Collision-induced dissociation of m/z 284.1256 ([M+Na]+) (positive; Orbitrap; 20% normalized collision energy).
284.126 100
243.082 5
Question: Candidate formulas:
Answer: C13H21F2NS (+0.4 ppm), C15H19NO3 (-0.4 ppm), C10H20ClN5O (+2.8 ppm), C9H20N5O2P (+3.5 ppm); 7 CHNOPSFCl formulas within 5 ppm
Question: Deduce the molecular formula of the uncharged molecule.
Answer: C15H19NO3
Question: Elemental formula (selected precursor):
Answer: C15H19NNaO3+
Question: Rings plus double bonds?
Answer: 7
Question: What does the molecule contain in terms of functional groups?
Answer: carboxylic acid; amide; benzene ring; piperidine
Question: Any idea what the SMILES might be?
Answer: Cc1cc(C)cc(C(=O)N2CCCC(C(=O)O)C2)c1
